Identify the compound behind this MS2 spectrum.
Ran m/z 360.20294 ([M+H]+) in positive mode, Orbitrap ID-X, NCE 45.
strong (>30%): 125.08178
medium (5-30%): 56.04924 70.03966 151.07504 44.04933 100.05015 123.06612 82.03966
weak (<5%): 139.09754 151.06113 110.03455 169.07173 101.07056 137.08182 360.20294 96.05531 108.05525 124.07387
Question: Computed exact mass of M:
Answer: 359.1957
Question: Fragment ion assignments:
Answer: 151.07504 C9H11O2+; 151.06113 C6H7N4O+; 125.08178 C5H9N4+; 123.06612 C5H7N4+; 82.03966 C3H4N3+; 70.03966 C2H4N3+; 56.04924 C3H6N+; 44.04933 C2H6N+
Question: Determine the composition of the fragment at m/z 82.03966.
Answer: C3H4N3+
Question: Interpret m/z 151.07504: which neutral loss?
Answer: C9H15N5O
Question: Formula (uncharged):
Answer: C18H25N5O3
Question: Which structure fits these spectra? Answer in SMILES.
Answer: COc1ccc(CC(C)CNC(=O)N2CCn3cnnc3C2)cc1OC
